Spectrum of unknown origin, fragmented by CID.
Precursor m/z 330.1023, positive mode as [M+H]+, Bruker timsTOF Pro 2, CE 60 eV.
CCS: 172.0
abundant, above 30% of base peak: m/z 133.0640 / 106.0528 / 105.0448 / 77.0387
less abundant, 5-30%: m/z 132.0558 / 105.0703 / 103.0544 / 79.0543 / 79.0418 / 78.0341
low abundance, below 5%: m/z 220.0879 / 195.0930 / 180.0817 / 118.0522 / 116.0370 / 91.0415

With [M+H]+ as the ion type, we get M = 330.1023 - 1.0073 = 329.0950.
Candidate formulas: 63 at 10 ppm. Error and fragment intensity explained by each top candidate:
C13H9F2N9 +0.4 ppm, 100%
C23H11N3 -0.8 ppm, 100%
C15H15N5O2S +1.1 ppm, 100%
C10H10F3N9O -3.1 ppm, 100%
The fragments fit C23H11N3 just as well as C15H15N5O2S, but the true formula is C15H15N5O2S (+1.1 ppm, RDBE 11).
Can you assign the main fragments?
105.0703 C8H9+, loss of C7H7N5O2S
103.0544 C8H7+, loss of C7H9N5O2S
91.0415 C6H5N+, loss of C9H11N4O2S
79.0543 C6H7+, loss of C9H9N5O2S
77.0387 C6H5+, loss of C9H11N5O2S; phenyl
Fragment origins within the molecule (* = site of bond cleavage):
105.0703 *c1cc(C)ccc1C
103.0544 *c1cc(C)ccc1C
91.0415 *Nc1ccccc1*
79.0543 *c1ccccc1*
Result: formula C15H15N5O2S, SMILES Cc1ccc(C)c(S(=O)(=O)Nc2ccccc2-n2cnnn2)c1
